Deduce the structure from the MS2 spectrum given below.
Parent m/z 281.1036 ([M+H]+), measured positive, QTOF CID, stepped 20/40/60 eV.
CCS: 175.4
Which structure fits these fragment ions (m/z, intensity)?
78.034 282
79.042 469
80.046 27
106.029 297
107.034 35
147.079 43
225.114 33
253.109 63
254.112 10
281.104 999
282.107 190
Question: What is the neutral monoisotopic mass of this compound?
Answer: 280.0960
Question: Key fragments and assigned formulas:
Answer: 253.109 C14H13N4O+; 106.029 C6H4NO+; 79.042 C5H5N+; 78.034 C5H4N+
Question: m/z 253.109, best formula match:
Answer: C14H13N4O+
Question: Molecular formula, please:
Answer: C15H12N4O2
Question: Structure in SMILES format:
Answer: c1(-c2ncn(C)n2)cccc(OC(=O)c2ccncc2)c1
